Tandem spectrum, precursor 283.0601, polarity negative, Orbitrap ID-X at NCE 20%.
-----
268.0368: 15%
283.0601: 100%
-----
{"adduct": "[M-H]-", "neutral_mass": "284.0685", "formula": "C16H12O5", "neutral_losses": "CH3 (a methyl radical) to 268.0368", "np_class": "Shikimates and Phenylpropanoids; Flavonoids; Flavones", "smiles": "COc1ccc(-c2cc(=O)c3c(O)cc(O)cc3o2)cc1", "name": "acacetin", "reported_from": "Ginkgo biloba, Carthamus tinctorius, Volkameria inermis and 106 more"}
